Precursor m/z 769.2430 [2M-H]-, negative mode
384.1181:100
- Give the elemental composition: C17H18F3N3O4
- Molecular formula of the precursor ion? C34H35F6N6O8-
- Assign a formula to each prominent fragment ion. 384.1181 C17H17F3N3O4-
- Which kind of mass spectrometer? Bruker timsTOF Pro 2
- Collision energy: 20 eV
- CCS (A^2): 264.3
